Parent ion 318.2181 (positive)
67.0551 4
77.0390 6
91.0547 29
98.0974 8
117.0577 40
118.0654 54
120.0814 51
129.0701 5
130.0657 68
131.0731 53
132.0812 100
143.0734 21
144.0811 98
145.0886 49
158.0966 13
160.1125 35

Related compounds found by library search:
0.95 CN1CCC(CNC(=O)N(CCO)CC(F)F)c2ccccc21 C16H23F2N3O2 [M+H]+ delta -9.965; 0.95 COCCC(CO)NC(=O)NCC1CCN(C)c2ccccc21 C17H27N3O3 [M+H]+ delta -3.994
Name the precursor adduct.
[M+H]+
Anyone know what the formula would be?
C18H27N3O2
Annotate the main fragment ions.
145.0886 C10H11N+, 144.0811 C10H10N+, 132.0812 C9H10N+, 131.0731 C9H9N+, 130.0657 C9H8N+, 120.0814 C8H10N+, 118.0654 C8H8N+, 117.0577 C8H7N+
Substructure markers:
91.0547 = benzyl/tropylium
What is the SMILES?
CN(CC1(CO)CC1)C(=O)NCC1CCN(C)c2ccccc21
Instrument:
Bruker timsTOF Pro 2
Collision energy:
60 eV
CCS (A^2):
173.0
